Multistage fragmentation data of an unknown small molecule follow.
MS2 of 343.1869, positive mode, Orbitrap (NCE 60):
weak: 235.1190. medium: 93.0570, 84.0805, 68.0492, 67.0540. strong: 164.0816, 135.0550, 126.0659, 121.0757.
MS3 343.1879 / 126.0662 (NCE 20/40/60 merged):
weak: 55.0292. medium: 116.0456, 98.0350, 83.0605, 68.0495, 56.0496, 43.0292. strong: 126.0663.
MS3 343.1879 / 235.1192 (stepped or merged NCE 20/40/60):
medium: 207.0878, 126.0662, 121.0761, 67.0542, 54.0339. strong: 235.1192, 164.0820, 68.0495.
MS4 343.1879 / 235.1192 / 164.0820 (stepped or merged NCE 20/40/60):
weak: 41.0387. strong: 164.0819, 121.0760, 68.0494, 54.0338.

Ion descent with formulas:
C17H23N6O2+, minus C12H15N3O gives C5H8N3O+
C17H23N6O2+, minus C6H8N2 gives C11H15N4O2+, minus C3H5NO gives C8H10N3O+
1. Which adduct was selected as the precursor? [M+H]+
2. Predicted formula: C17H22N6O2
3. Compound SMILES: O=C(NCc1ccncc1)N1CCC(n2nc(C3CC3)[nH]c2=O)CC1
